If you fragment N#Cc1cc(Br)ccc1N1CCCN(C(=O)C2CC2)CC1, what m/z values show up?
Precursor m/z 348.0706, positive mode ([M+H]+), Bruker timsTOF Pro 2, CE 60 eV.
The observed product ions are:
m/z (Th)   Height     Annotation
================================
69.034     0.46       C4H5O+
117.059    0.14
130.053    0.25       C8H6N2+
143.061    0.23       C9H7N2+
144.068    1.00       C9H8N2+
181.961    0.10       C7H5BrN+
208.971    0.60       C8H6BrN2+
222.987    0.44       C9H8BrN2+
237.004    0.10       C10H10BrN2+
239.002    0.13
CCS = 169.4
